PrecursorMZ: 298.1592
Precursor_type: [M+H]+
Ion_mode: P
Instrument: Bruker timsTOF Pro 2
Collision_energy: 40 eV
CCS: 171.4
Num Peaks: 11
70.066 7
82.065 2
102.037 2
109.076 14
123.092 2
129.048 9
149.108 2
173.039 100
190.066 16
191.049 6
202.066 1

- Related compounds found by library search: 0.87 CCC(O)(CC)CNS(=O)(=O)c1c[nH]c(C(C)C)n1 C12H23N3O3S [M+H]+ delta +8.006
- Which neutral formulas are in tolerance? C14H23N3O2S (+2.8 ppm), C10H23N3O7 (-5.6 ppm), C9H24ClN7S (+5.7 ppm); 20 CHNOPSFCl formulas within 10 ppm
- Neutral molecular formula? C14H23N3O2S
- Annotated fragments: 129.048 C5H9N2S+, 109.076 C6H9N2+, 70.066 C4H8N+
- m/z 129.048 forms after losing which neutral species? C9H15NO2
- Candidate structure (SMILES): CC(C)c1nc(S(=O)(=O)N(CC2CC2)CC2CC2)c[nH]1
- Which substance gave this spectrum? N,N-bis(cyclopropylmethyl)-2-(propan-2-yl)-1H-imidazole-4-sulfonamide
